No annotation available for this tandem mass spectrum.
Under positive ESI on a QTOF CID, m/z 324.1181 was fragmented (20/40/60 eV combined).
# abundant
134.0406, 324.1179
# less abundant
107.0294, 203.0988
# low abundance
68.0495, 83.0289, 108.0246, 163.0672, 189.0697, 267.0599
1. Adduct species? [M+H]+
2. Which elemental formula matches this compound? C15H18FN3O2S
3. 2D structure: N#Cc1ccc(CN2CCC(S(=O)(=O)NC3CC3)C2)c(F)c1
